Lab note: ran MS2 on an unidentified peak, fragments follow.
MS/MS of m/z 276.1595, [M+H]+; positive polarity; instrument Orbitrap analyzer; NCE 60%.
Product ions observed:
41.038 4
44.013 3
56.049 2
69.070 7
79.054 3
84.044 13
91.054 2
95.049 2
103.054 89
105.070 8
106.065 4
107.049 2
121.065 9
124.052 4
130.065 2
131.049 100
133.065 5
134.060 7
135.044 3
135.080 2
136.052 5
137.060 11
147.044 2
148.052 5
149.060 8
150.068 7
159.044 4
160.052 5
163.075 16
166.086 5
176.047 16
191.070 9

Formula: C16H21NO3
Name: Rolipram
Smiles: c1(OC2CCCC2)cc(C2CNC(=O)C2)ccc1OC
